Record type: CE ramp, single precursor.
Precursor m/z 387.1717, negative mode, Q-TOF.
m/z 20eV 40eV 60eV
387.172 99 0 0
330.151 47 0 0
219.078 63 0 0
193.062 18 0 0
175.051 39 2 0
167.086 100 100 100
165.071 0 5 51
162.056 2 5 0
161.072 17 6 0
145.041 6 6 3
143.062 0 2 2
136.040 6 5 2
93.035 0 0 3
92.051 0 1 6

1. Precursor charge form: [M-H]-
2. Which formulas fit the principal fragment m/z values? 330.151 C22H20NO2-, 219.078 C11H11N2O3-, 193.062 C9H9N2O3-, 175.051 C9H7N2O2-, 167.086 C13H11-, 165.071 C13H9-, 161.072 C9H9N2O-
3. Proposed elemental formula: C24H24N2O3
4. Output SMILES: CC(NC(=O)c1ccccc1OCC(N)=O)C(c1ccccc1)c1ccccc1
